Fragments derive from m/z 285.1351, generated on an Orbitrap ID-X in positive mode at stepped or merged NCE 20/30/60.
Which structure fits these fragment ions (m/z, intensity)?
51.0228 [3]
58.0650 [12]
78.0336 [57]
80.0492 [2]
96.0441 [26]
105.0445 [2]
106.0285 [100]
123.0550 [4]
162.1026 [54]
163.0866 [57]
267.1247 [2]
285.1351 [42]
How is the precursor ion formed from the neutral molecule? [M+H]+. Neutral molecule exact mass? 284.1273. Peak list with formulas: 163.0866 C9H11N2O+, 106.0285 C6H4NO+, 78.0336 C5H4N+. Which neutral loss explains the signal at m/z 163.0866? C6H6N2O. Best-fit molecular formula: C15H16N4O2. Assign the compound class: Pyridinecarboxylic acids and derivatives. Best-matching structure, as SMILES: CC(CNC(=O)c1cccnc1)NC(=O)c1cccnc1. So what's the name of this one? Nicaraven.
